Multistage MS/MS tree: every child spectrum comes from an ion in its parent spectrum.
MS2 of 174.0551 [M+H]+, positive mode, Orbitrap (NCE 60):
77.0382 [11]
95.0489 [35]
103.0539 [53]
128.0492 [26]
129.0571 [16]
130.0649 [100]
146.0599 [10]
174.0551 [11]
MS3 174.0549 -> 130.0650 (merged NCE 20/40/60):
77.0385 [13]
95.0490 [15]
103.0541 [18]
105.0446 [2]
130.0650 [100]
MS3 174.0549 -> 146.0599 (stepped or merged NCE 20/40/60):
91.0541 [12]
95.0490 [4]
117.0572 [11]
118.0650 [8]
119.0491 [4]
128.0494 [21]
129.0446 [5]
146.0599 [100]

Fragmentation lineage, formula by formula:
C10H8NO2+ -(CO2)-> C9H8N+
C10H8NO2+ -(CO)-> C9H8NO+
{"formula": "C10H7NO2", "smiles": "O=C(O)c1cccc2ncccc12", "name": "Quinoline-5-carboxylic acid"}
